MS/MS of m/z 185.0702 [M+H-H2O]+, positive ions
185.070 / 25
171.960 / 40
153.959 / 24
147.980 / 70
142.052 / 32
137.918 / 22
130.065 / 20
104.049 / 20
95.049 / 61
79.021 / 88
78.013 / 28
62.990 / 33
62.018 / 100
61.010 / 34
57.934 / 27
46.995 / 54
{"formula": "C11H10N2O2", "precursor_ion": "C11H9N2O+", "rdbe": "8", "smiles": "Cc1cn(-c2ccccc2)nc1C(=O)O", "instrument": "Orbitrap ID-X", "collision_energy": "merged NCE 20/45/60"}
